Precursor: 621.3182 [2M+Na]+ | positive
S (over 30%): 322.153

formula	C17H21N3O2
instrument	Bruker timsTOF Pro 2
collision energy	40 eV
ccs	245.7
